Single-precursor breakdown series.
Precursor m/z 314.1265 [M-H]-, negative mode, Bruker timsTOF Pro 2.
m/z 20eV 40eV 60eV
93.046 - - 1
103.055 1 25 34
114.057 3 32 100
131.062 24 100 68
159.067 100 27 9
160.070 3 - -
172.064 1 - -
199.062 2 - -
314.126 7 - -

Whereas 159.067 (C8H7N4-) is the most intense fragment under gentle conditions, 114.057 (C5H8NO2-) prevails under harsh ones.
fragments: 159.067 C8H7N4-, 114.057 C5H8NO2-
formula: C15H17N5O3
smiles: Cc1ccc(-c2nnn(CC(=O)N3CCCC3C(=O)O)n2)cc1
